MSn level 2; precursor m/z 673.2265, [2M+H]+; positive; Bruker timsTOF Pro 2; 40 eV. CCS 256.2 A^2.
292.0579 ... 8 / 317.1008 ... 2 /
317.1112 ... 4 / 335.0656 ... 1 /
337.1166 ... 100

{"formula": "C17H15F3N2O2", "smiles": "CN(C)C(=O)c1ccc(NC(=O)c2ccc(C(F)(F)F)cc2)cc1"}
